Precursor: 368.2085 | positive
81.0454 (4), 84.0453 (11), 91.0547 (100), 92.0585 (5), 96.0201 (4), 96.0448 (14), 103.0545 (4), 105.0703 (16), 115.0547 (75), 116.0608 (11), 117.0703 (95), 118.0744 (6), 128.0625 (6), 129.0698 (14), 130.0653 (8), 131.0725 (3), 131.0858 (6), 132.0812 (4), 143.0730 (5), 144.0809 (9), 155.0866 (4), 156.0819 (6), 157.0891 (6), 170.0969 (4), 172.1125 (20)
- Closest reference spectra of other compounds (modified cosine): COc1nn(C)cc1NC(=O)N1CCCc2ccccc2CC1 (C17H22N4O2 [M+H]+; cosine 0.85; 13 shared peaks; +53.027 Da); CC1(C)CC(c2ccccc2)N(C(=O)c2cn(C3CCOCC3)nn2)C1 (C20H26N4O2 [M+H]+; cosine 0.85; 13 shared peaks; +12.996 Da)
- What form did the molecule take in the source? [M+H]+
- Determine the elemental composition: C20H25N5O2
- Which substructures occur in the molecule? amide, lactam, benzene ring
- Which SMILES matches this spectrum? CC(C)(C)n1cc(C(=O)NC2CC(=O)N(C3CC3c3ccccc3)C2)nn1
- MS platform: Bruker timsTOF Pro 2
- Collision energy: 60 eV
- Collision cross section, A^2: 199.5
